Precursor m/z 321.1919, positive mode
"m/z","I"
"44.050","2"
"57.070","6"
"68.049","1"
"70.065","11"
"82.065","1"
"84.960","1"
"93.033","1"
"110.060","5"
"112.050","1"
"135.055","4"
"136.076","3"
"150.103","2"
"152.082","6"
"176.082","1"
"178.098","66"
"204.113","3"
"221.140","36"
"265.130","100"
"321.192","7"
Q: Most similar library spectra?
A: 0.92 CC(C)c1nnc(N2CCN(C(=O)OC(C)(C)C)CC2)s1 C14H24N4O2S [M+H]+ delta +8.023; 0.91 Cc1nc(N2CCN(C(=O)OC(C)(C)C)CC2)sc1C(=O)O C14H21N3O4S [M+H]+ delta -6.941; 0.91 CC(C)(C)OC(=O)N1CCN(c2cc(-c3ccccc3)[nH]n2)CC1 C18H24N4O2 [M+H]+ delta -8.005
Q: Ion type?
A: [M+H]+
Q: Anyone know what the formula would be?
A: C16H24N4O3
Q: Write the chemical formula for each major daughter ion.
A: 265.130 C12H17N4O3+; 221.140 C11H17N4O+; 178.098 C9H12N3O+; 70.065 C4H8N+; 57.070 C4H9+
Q: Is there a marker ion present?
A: 57.070 = butyl cation
Q: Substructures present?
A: carbamate; piperazine; pyrimidine
Q: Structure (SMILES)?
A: CC(C)(C)OC(=O)N1CCN(c2nc(C3CC3)cc(=O)[nH]2)CC1
Q: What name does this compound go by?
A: tert-butyl 4-(4-cyclopropyl-6-oxo-1,6-dihydropyrimidin-2-yl)piperazine-1-carboxylate
Q: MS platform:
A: Orbitrap ID-X
Q: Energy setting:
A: stepped or merged NCE 15/20/60
